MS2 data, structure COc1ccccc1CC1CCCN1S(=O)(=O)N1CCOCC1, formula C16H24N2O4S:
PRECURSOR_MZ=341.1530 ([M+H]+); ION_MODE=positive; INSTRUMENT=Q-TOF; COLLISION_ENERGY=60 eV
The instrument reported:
65.0387 / 38 | 70.0653 / 25 | 77.0388 / 42 | 84.0446 / 64 | 86.0601 / 48 | 91.0544 / 1000 | 93.0702 / 46 | 107.0490 / 25 | 115.0544 / 28 | 121.0653 / 125 | 128.0622 / 57 | 129.0692 / 29 | 131.0496 / 27 | 141.0706 / 22 | 144.0572 / 22 | 145.0653 / 27
CCS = 168.7
